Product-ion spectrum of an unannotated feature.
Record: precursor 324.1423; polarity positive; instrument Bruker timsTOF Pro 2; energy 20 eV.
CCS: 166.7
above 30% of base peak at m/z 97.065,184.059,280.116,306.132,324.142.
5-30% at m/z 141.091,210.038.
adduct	[M+H]+
formula	C14H20F3NO4
rdbe	4
groups	carboxylic acid, amide, pyrrolidine, trifluoromethyl
smiles	CC1OC(C)C(C(=O)N2CCC(C(=O)O)(C(F)(F)F)C2)C1C
